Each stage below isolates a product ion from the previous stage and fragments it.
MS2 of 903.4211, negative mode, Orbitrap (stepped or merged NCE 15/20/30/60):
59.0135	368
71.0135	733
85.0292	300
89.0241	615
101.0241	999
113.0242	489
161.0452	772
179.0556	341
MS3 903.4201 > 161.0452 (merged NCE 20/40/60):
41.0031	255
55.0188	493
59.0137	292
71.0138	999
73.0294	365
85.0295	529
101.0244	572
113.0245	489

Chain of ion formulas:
C43H67O20- -(C37H58O15)-> C6H9O5-
{"adduct": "[M+HCOO]-", "formula": "C42H66O18", "class": "Lipids and lipid-like molecules > Steroids and steroid derivatives > Steroid lactones", "np_class": "Terpenoids > Steroids", "smiles": "C1(C2=CC(=O)OC2)CCC2(O)C3CCC4CC(OC5OC(C)C(OC6OC(COC7OC(CO)C(O)C(O)C7O)C(O)C(O)C6O)C(OC)C5O)CCC4(C)C3CCC12C", "name": "Thevetin B", "main_family": "Apocynaceae"}
